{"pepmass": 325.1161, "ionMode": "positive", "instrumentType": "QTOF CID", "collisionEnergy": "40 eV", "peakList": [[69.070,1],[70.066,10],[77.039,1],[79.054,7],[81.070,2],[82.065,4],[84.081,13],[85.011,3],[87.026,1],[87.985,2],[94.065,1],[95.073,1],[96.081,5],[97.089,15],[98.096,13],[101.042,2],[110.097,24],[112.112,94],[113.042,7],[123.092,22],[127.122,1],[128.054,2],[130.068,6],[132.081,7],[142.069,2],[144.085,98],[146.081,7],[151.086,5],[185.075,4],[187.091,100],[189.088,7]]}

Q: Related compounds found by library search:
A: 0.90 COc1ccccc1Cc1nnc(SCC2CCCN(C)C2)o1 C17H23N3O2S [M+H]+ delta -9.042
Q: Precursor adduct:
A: [M+H]+
Q: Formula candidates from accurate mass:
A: C12H21ClN2O6 (0.0 ppm), C14H20N4OS2 (+3.0 ppm), C11H16ClF3N6 (+3.4 ppm), C11H18F2N4O3S (+6.3 ppm), C13H19F3N2O2S (-9.6 ppm); 64 CHNOPSFCl formulas within 10 ppm
Q: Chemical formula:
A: C14H20N4OS2
Q: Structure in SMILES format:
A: Cc1nc(C)c(-c2nnc(SCC3CCCN(C)C3)o2)s1
